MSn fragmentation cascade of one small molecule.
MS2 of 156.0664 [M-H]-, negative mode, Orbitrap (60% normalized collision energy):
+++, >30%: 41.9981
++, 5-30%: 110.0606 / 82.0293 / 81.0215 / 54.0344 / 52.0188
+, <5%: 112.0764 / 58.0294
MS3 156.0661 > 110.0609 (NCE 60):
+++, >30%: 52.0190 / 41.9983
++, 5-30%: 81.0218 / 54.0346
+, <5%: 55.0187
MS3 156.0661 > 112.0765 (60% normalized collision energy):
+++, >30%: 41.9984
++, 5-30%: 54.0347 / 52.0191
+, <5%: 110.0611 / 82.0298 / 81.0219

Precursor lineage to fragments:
C7H10NO3- -(CH2O2)-> C6H8NO-
C7H10NO3- -(CO2)-> C6H10NO-
1. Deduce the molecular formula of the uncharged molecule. C7H11NO3
2. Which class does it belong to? Organoheterocyclic compounds / Pyrrolidines
3. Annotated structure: O=C(O)CCC1CCC(=O)N1
